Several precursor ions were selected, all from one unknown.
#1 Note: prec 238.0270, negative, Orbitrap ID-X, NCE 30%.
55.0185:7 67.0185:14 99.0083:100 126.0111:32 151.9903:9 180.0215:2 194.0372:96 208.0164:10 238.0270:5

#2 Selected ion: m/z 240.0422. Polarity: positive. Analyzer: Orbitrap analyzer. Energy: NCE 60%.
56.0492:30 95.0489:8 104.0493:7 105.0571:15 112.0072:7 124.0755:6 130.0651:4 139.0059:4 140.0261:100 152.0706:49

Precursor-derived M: 239.0343 from 238.0270 as [M-H]-; 239.0349 from 240.0422 as [M+H]+.
What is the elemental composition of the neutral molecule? C11H10ClNO3. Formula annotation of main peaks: from the [M-H]- precursor, 208.0164 C10H7ClNO2-; 194.0372 C10H9ClNO-; 126.0111 C6H5ClN-; 99.0083 C4H3O3-; 67.0185 C4H3O-. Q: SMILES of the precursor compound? O=C(O)C1CC(=O)N(c2ccc(Cl)cc2)C1.
